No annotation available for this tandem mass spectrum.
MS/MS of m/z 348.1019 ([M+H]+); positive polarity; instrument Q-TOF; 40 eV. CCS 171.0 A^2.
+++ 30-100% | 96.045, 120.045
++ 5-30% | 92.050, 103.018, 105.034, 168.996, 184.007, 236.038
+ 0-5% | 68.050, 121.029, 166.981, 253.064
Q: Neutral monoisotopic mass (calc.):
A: 347.0940
Q: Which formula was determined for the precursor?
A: C16H18N3O4S+
Q: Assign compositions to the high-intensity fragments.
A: 168.996 C7H5O3S+, 120.045 C7H6NO+, 105.034 C7H5O+, 96.045 C5H6NO+, 92.050 C6H6N+
Q: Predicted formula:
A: C16H17N3O4S
Q: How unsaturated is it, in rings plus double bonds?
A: 10
Q: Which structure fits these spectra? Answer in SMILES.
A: c1(S(=O)(=O)N2CCC(Oc3cccnc3)C2)cccc(C(N)=O)c1
